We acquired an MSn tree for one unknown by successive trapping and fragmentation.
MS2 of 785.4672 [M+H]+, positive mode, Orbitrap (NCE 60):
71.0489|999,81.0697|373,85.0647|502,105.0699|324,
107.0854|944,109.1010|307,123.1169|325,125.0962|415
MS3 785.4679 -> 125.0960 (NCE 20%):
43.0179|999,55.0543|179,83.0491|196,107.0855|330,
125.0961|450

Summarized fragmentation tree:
C41H69O14+ -(C33H56O13)-> C8H13O+
Candidate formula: C41H68O14
Which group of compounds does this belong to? Steroids and steroid derivatives / Steroidal glycosides
Molecular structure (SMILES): CC(C)(O)C1CCC(C)(C2C(O)CC3(C)C4CC(O)C5C(C)(C)C(OC6OCC(O)C(O)C6OC6OC(CO)C(O)C(O)C6O)CCC56CC46CCC23C)O1
What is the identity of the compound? Astragaloside III
